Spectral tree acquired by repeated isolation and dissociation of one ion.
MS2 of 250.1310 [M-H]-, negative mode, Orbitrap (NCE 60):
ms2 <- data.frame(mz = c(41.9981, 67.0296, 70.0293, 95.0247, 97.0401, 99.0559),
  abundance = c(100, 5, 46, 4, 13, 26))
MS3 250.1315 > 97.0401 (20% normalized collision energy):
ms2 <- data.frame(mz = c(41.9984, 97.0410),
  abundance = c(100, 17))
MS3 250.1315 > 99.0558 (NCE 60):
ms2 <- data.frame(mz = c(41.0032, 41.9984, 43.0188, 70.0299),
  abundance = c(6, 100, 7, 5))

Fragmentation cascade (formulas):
C11H16N5O2- -(C7H11N3O)-> C4H5N2O-
C11H16N5O2- -(C7H9N3O)-> C4H7N2O-
1. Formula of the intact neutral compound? C11H17N5O2
2. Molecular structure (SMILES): C(=O)(Nc1cn(C)nc1CC)N1CCNC(=O)C1
